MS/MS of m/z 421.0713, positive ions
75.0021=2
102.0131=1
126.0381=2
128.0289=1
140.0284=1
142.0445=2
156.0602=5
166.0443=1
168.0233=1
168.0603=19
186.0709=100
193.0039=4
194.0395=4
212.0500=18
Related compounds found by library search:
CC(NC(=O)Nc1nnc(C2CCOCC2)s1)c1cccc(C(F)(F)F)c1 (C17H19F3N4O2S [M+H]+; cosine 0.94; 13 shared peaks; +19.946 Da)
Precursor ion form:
[M+H]+
Formula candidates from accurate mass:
C19H9F5N4O2 (-1.3 ppm), C16H16ClF3N4O2S (+1.3 ppm), C10H19Cl2FN8O3S (-5.2 ppm), C14H15ClF6N4S (+7.2 ppm); 301 CHNOPSFCl formulas within 10 ppm
Formula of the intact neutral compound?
C16H16ClF3N4O2S
RDBE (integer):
9
Structure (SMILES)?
O=C(NCc1ccc(Cl)c(C(F)(F)F)c1)Nc1nnc(C2CCOCC2)s1
Which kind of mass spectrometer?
Bruker timsTOF Pro 2
CE:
40 eV
Collision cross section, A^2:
198.8
